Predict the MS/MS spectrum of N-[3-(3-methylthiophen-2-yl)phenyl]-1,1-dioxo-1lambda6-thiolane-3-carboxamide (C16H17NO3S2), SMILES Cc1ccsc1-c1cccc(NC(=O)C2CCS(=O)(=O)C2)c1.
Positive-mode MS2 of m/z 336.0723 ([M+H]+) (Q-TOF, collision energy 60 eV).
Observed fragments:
213.061|51%;175.045|80% [C10H9NS+];173.042|96% [C11H9S+];172.034|49% [C11H8S+];171.027|77% [C11H7S+];158.019|82% [C10H6S+];129.071|100%;128.064|61%
Collision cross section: 184.2
